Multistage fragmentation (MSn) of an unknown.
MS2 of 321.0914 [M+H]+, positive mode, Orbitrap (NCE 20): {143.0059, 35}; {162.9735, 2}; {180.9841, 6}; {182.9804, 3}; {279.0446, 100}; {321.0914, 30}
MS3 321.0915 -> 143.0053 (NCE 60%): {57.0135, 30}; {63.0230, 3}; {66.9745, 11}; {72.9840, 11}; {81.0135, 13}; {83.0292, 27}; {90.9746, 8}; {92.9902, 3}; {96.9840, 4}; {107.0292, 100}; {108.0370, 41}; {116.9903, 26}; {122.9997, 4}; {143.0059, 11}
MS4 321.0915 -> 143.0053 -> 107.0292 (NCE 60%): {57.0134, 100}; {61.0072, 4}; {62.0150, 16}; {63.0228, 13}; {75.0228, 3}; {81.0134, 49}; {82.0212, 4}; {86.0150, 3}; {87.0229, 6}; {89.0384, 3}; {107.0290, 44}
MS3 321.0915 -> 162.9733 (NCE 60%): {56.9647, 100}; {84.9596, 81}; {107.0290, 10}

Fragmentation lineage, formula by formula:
C15H15ClFN4O+ -(C8H10N4O)-> C7H5ClF+ -(ClH)-> C7H4F+
Q: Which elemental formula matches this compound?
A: C15H14ClFN4O
Q: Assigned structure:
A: CC(C)n1ncc2c(=O)n(Cc3cccc(Cl)c3F)cnc21
